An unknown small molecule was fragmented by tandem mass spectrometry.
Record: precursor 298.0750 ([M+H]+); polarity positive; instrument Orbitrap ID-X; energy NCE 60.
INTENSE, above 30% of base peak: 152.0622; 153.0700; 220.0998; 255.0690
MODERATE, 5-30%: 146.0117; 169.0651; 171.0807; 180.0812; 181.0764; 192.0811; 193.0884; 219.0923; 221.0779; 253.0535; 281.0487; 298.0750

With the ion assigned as [M+H]+, the free molecule has mass 298.0750 - 1.0073 = 297.0677.
Elemental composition C16H12ClN3O (+2.8 ppm, RDBE 12), picked from 21 formulas within 5 ppm.
The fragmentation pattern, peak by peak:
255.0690 C15H12ClN2+, loss of CHNO
220.0998 C15H12N2+, loss of CHClNO
219.0923 C15H11N2+, loss of CH2ClNO
153.0700 C12H9+, loss of C4H4ClN3O
152.0622 C12H8+, loss of C4H5ClN3O
Structure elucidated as Nc1nc(=O)n(-c2cccc(-c3ccccc3)c2)cc1Cl; its formula is C16H12ClN3O.
